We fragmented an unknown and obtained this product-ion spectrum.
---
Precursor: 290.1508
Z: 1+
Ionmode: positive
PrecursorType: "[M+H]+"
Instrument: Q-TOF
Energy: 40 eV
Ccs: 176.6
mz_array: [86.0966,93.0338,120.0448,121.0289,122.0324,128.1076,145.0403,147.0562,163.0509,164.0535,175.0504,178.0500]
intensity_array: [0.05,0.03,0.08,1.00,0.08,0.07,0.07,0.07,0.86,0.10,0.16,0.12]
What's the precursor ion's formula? C15H20N3O3+
Major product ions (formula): 175.0504 C9H7N2O2+; 163.0509 C8H7N2O2+; 147.0562 C8H7N2O+; 145.0403 C8H5N2O+; 128.1076 C7H14NO+; 120.0448 C7H6NO+; 93.0338 C6H5O+; 86.0966 C5H12N+
Identify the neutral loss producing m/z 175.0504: C6H13NO
So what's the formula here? C15H19N3O3
What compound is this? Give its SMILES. O=C(COc1ccc(-c2nnco2)cc1)NC(C)C(C)C
